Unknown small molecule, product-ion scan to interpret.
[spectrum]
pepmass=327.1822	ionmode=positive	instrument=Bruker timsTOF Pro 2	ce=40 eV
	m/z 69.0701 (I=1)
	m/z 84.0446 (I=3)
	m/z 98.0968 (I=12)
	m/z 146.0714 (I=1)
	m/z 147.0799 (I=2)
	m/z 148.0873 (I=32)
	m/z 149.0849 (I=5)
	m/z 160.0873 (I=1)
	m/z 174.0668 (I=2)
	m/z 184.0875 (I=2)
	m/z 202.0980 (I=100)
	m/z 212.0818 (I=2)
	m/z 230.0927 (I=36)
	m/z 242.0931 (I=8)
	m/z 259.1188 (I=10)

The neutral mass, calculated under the [M+H]+ assumption, is 327.1822 - 1.0073 = 326.1749 Da.
Mass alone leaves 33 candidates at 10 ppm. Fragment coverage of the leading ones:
C18H22N4O2 +2.0 ppm, 100%
C16H27N2O3P -3.1 ppm, 100%
C17H27ClN2O2 -3.6 ppm, 100%
C13H23ClN8 +4.6 ppm, 99%
Tied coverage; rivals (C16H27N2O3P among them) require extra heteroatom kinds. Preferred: C18H22N4O2, +2.0 ppm, RDBE 10.
MS2 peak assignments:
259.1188 C13H15N4O2+, loss of C5H8
242.0931 C13H12N3O2+, loss of C5H11N
230.0927 C12H12N3O2+, loss of C6H11N
202.0980 C11H12N3O+, loss of C7H11NO
148.0873 C8H10N3+, loss of C10H13NO2
98.0968 C6H12N+, loss of C12H11N3O2
84.0446 C4H6NO+, loss of C14H17N3O
Fragmentation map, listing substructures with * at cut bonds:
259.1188 *N1CC(C(=O)Nc2ccc3[nH]c(C)nc3c2)CC1=O
242.0931 *CC(CC(*)=O)C(=O)Nc1ccc2[nH]c(C)nc2c1
230.0927 *C(=O)CC(*)C(=O)Nc1ccc2[nH]c(C)nc2c1
148.0873 *Nc1ccc2[nH]c(C)nc2c1
What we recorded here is 1-cyclopentyl-N-(2-methyl-1H-1,3-benzodiazol-5-yl)-5-oxopyrrolidine-3-carboxamide, with formula C18H22N4O2 and SMILES Cc1nc2cc(NC(=O)C3CC(=O)N(C4CCCC4)C3)ccc2[nH]1.
